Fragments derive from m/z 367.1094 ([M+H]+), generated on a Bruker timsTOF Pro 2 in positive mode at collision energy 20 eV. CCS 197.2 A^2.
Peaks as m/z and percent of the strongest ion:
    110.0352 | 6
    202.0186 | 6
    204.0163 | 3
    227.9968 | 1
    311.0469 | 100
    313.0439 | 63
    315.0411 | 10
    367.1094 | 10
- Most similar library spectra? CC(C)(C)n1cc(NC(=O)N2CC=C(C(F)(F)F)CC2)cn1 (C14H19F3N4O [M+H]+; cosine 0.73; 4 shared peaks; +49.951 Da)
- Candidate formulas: C17H20Cl2N4O (+1.9 ppm), C17H22ClF3OS (-2.9 ppm), C13H23F4O3PS (-5.6 ppm), C13H20FN2O7P (+7.9 ppm), C12H22ClF3N2O3S (+8.1 ppm); 137 CHNOPSFCl formulas within 10 ppm
- State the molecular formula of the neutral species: C17H20Cl2N4O
- Which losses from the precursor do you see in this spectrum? C4H8 (butene) to 311.0469
- Which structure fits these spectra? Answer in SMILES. c1(Cl)cc(Cl)cc2c1CCN(C(=O)Nc1cnn(C(C)(C)C)c1)C2
